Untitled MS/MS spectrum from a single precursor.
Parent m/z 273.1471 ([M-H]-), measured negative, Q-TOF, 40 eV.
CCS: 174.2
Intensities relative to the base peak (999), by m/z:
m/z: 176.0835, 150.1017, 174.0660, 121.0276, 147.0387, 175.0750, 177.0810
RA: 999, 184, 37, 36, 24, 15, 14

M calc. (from [M-H]-): 273.1471 + 1.0073 = 274.1544 Da
At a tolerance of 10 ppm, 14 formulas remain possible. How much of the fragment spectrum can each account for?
C15H21F3O -0.3 ppm, 83%
C13H18N6O +0.6 ppm, 97%
C10H19FN6O2 -3.6 ppm, 95%
The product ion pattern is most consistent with C13H18N6O (mass error +0.6 ppm, RDBE 8).
The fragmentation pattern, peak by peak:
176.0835 C9H10N3O-, loss of C4H7N3
174.0660 C9H8N3O-, loss of C4H9N3
150.1017 C8H12N3-, loss of C5H5N3O
Fragment-to-structure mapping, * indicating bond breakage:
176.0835 *C(=O)Nc1cc(C2CCCC2)[nH]n1
150.1017 *Nc1cc(C2CCCC2)[nH]n1
ID: c1(C2CCCC2)cc(NC(=O)Nc2ccn(C)n2)n[nH]1  FORMULA: C13H18N6O
